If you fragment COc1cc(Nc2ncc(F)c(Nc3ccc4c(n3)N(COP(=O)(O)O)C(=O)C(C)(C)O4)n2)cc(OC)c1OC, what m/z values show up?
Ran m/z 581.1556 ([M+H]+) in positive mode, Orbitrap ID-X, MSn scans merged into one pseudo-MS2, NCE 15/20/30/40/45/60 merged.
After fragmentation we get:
240.0875;6,
310.0933;8,
347.0891;5,
365.0792;10,
405.1310;7,
433.1260;8,
463.1712;4,
483.1785;100
